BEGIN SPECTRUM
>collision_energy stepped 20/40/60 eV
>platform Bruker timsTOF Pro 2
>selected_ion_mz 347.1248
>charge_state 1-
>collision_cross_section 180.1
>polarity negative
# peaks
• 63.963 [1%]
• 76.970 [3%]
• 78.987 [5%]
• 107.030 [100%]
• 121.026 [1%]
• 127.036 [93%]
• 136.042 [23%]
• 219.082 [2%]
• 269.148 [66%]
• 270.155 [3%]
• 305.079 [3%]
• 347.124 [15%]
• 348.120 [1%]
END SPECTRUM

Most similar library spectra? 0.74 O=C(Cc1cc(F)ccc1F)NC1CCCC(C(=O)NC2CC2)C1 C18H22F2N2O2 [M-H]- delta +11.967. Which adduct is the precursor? [M-H]-. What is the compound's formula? C15H22F2N2O3S. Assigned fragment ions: 269.148 C14H19F2N2O-; 127.036 C7H5F2-; 107.030 C7H4F-. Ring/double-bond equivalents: 5. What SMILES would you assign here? Cc1cc(C(=O)NCCCN(C(C)C)S(C)(=O)=O)c(F)cc1F.
